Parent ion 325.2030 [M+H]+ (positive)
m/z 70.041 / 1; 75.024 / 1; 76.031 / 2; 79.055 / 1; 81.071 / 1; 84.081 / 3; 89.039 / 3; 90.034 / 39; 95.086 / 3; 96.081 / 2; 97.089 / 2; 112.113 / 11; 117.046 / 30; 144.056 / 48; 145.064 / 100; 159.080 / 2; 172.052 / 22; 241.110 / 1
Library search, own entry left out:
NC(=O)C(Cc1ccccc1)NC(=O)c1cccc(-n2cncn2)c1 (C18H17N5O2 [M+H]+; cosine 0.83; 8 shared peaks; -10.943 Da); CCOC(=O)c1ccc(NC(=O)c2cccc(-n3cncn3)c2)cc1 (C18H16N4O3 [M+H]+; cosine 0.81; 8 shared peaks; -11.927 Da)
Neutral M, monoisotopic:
324.1950
Formulas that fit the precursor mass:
C16H33FOS2 (+0.1 ppm), C19H24N4O (+2.2 ppm), C17H29N2O2P (-2.9 ppm), C15H32O5S (-4.1 ppm), C15H30ClFN2O2 (-7.0 ppm); 24 CHNOPSFCl formulas within 10 ppm
Molecular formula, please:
C19H24N4O
Translate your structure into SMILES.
C=CCC1N(C(=O)c2cccc(-n3cncn3)c2)CCCC1(C)C
Which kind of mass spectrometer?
Bruker timsTOF Pro 2
Collision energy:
60 eV
Collision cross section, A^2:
179.6
